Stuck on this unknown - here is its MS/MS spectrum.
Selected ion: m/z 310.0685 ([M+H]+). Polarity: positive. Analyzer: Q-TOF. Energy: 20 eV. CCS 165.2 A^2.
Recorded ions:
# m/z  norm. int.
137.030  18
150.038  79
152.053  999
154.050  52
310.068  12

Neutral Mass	309.0606
Precursor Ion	C13H16N3O2S2+
Formula	C13H15N3O2S2
Groups	sulfonamide; pyridine; thiazole
Smiles	c1(S(=O)(=O)NC(c2ncc(C)s2)C2CC2)cccnc1
